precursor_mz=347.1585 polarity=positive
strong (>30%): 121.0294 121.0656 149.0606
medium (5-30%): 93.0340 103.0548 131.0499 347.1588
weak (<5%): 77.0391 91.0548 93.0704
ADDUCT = [M+H]+
NEUTRAL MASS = 346.1504
FORMULA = C16H21F3N2O3
SMILES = CCOc1ccccc1C(=O)N1CCN(CC(O)C(F)(F)F)CC1
NAME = 3-[4-(2-ethoxybenzoyl)piperazin-1-yl]-1,1,1-trifluoropropan-2-ol
INSTRUMENT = Bruker timsTOF Pro 2
COLLISION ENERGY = 20/40/60 eV combined
CCS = 177.2
